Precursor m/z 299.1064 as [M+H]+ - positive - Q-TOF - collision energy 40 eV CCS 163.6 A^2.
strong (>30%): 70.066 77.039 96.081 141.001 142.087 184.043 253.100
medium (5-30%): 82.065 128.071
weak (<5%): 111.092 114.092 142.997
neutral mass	298.0987
precursor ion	C13H19N2O4S+
fragments	253.100 C12H17N2O2S+, 184.043 C8H10NO2S+, 142.087 C7H12NO2+, 141.001 C6H5O2S+, 128.071 C6H10NO2+, 96.081 C6H10N+, 77.039 C6H5+, 70.066 C4H8N+
neutral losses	CH2O2 (formic acid (or H2O + CO)) to 253.100
diagnostic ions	77.039 = phenyl, 70.066 = pyrrolinium (proline/pyrrolidine immonium)
formula	C13H18N2O4S
rdbe	6
groups	carboxylic acid; tertiary amine; sulfonamide; benzene ring; pyrrolidine
smiles	O=C(O)C1CCCN1CCNS(=O)(=O)c1ccccc1
